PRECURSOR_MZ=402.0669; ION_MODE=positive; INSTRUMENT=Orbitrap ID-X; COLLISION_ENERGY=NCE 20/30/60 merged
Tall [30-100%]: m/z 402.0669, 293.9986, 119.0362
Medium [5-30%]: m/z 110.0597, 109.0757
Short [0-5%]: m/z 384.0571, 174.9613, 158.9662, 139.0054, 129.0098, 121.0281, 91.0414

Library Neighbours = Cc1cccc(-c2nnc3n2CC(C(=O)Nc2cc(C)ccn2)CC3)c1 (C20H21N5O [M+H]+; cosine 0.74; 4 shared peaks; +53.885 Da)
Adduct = [M+H]+
Formula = C19H16ClN3O3S
Fragments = 384.0571 C19H15ClN3O2S+, 293.9986 C13H9ClNO3S+, 174.9613 C6H4ClO2S+, 109.0757 C6H9N2+, 91.0414 C6H5N+
Smiles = O=C(NCc1ccccn1)c1ccc(NS(=O)(=O)c2cccc(Cl)c2)cc1
